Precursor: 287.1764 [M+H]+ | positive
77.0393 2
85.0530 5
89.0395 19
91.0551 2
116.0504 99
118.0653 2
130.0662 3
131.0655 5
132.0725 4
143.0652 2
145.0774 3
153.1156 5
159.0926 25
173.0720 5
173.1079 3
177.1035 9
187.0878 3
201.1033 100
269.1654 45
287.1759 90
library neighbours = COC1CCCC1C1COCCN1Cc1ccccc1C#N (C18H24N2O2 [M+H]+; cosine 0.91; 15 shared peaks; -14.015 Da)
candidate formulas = C12H25F3N2S (+0.2 ppm), C9H24ClFN6O (+2.5 ppm), C7H23FN8OS (-2.9 ppm), C17H22N2O2 (+3.5 ppm), C11H24F2N2O4 (-4.5 ppm); 17 CHNOPSFCl formulas within 10 ppm
formula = C17H22N2O2
smiles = C(#N)c1ccccc1CN1CCOCC1C1CCCC1O
name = 2-{[3-(2-hydroxycyclopentyl)morpholin-4-yl]methyl}benzonitrile
instrument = Bruker timsTOF Pro 2
collision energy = 20/40/60 eV combined
